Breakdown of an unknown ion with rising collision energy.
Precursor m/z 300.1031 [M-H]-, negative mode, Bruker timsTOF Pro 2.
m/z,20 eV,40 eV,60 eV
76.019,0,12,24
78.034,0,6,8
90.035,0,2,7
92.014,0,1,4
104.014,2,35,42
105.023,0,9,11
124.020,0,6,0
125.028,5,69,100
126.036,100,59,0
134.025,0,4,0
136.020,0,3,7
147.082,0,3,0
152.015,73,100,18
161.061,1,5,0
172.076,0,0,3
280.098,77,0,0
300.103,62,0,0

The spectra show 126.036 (C6H5FNO-) as the strongest signal at low energy, with 125.028 (C6H4FNO-) taking its place at high energy.
Best-fit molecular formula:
C17H16FNO3
What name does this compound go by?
N-(2-fluoro-4-hydroxyphenyl)-5,6-dimethyl-2,3-dihydro-1-benzofuran-3-carboxamide
Proposed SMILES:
Cc1cc2c(cc1C)C(C(=O)Nc1ccc(O)cc1F)CO2
